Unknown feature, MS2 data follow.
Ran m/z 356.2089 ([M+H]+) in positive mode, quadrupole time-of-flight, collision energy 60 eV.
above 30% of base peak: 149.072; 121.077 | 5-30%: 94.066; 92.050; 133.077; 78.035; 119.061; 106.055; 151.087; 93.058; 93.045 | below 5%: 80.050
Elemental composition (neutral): C19H25N5O2. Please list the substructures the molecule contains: amide, aniline nitrogen, pyridine, pyrrolidine. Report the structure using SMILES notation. C12CCCC1(c1nnc(CC)o1)CN(C(=O)c1cnccc1N(C)C)C2.
